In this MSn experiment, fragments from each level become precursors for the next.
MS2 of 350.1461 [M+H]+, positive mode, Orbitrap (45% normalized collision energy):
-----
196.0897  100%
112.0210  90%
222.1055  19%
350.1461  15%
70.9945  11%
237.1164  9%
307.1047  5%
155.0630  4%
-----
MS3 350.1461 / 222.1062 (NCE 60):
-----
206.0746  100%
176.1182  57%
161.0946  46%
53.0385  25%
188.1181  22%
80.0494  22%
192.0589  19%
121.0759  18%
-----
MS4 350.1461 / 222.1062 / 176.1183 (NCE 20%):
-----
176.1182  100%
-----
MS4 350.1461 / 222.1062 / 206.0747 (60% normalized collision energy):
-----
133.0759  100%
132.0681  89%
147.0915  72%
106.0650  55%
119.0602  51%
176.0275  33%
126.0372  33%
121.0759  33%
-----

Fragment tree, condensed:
C16H24N5S2+, minus C5H8N2S gives C11H16N3S+, minus CH2S gives C10H14N3+
C16H24N5S2+, minus C5H8N2S gives C11H16N3S+, minus CH4 gives C10H12N3S+
1. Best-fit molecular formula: C16H23N5S2
2. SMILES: CCc1cc(N2CCN(Cc3csc(C)n3)CC2)nc(SC)n1
